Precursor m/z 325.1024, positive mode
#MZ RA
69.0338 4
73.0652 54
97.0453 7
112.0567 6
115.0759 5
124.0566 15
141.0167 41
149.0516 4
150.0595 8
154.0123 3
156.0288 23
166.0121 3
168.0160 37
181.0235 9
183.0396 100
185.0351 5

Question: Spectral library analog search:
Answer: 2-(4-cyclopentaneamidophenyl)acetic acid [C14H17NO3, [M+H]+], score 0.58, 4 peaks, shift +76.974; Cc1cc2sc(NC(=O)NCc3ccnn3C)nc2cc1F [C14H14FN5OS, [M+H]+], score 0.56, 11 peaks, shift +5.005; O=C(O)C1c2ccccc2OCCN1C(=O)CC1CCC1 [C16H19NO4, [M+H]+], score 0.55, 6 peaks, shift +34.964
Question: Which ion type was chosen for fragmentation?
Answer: [M+H]+
Question: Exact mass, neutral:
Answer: 324.0944
Question: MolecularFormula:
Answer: C15H17FN2O3S
Question: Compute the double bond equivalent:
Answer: 8
Question: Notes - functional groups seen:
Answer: ester; amide; methoxy; benzene ring; thiazole; aryl fluoride
Question: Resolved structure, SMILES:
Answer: COC(=O)CC(C)CC(=O)Nc1nc2c(C)c(F)ccc2s1
Question: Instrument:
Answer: Bruker timsTOF Pro 2
Question: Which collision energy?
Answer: 60 eV
Question: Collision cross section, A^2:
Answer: 171.0
